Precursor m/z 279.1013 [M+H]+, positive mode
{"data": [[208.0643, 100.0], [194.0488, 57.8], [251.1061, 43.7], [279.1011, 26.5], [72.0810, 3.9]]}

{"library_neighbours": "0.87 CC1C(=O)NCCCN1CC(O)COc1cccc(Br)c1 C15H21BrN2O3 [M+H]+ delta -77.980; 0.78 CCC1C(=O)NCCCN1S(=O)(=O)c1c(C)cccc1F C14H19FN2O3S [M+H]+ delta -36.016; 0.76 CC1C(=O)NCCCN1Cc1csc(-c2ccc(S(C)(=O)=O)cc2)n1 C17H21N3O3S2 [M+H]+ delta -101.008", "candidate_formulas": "C5H17Cl2FN8 (+1.1 ppm), C13H15ClN4O (+2.1 ppm), C12H16F2O5 (-9.2 ppm); 34 CHNOPSFCl formulas within 10 ppm", "formula": "C13H15ClN4O", "fragments": "251.1061 C12H16ClN4+; 208.0643 C10H11ClN3+; 194.0488 C9H9ClN3+; 72.0810 C4H10N+", "smiles": "CCN1CCN(c2nc(C)c(C#N)cc2Cl)CC1=O", "name": "5-chloro-6-(4-ethyl-3-oxopiperazin-1-yl)-2-methylpyridine-3-carbonitrile", "instrument": "Bruker timsTOF Pro 2", "collision_energy": "20 eV", "ccs": "161.1"}
